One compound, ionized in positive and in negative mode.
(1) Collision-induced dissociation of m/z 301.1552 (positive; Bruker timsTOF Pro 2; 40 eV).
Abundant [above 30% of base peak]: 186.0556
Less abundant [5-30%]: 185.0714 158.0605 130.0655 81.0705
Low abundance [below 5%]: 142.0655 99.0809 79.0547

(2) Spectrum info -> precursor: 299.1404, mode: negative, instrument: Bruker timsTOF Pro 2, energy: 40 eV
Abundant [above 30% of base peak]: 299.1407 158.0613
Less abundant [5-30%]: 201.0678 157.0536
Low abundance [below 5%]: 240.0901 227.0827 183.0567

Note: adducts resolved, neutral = 300.1479 from 301.1552 as [M+H]+; 300.1477 from 299.1404 as [M-H]-.
Anyone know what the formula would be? C17H20N2O3. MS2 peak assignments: from the [M+H]+ precursor, 186.0556 C11H8NO2+, 185.0714 C11H9N2O+, 158.0605 C10H8NO+, 130.0655 C9H8N+, 81.0705 C6H9+. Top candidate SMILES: c1(C(=O)NC2CCCOCC2)cnc2c(C)cccc2c1O.
